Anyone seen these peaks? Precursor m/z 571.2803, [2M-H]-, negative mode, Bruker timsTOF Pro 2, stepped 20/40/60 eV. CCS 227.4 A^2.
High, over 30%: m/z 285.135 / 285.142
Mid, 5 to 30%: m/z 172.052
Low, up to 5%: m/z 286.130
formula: C15H18N4O2
fragments: 285.135 C15H17N4O2-, 172.052 C9H6N3O-
groups: amide; tertiary amine; benzene ring; morpholine; imidazole
smiles: O=C(c1ccc2[nH]cnc2c1)N1CC(N2CCOCC2)C1
name: 5-[3-(morpholin-4-yl)azetidine-1-carbonyl]-1H-1,3-benzodiazole
